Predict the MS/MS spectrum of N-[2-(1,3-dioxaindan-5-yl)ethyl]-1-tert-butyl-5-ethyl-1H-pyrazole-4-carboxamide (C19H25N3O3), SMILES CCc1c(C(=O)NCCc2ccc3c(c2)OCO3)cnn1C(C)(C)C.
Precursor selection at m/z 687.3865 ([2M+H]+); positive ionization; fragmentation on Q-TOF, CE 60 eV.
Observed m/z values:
123.0557 (100, C6H7N2O+), 149.0597 (10, C9H9O2+), 179.1190 (6, C10H15N2O+), 288.1343 (66, C15H18N3O3+), 289.1324 (4)
